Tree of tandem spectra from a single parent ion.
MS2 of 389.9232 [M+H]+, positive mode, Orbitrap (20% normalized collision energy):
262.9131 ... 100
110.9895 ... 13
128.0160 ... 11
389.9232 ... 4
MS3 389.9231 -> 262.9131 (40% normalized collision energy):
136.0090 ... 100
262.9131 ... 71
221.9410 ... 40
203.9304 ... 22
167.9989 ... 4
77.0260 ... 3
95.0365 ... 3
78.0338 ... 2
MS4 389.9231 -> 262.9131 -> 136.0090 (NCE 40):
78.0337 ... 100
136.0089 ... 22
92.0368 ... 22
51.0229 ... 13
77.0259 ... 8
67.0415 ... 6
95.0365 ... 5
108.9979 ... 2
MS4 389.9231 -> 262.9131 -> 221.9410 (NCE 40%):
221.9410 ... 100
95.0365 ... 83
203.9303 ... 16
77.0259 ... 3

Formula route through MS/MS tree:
C11H9IN3OS2+ -(C5H5NOS)-> C6H4IN2S+ -(I)-> C6H4N2S+
Formula	C11H8IN3OS2
Smiles	O=C(NC(=S)Nc1ccc(I)cn1)c1cccs1
